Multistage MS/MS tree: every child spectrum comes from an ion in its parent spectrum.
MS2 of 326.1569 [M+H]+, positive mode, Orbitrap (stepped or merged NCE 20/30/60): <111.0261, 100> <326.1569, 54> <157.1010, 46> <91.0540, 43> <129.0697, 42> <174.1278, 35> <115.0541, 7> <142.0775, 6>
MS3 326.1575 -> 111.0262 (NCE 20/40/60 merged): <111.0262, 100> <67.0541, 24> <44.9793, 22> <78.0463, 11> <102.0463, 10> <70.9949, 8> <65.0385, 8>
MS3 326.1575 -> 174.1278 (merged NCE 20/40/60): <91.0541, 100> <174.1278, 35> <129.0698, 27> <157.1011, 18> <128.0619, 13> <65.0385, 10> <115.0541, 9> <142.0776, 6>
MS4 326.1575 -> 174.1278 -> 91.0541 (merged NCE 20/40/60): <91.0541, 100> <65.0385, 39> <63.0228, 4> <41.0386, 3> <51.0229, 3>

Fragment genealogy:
C20H24NOS+ -(C14H17NO)-> C6H7S+
C20H24NOS+ -(C8H8OS)-> C12H16N+ -(C5H9N)-> C7H7+
Question: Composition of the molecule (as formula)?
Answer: C20H23NOS
Question: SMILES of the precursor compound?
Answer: Cc1ccsc1CCC(=O)N1CC2(CC(c3ccccc3)C2)C1
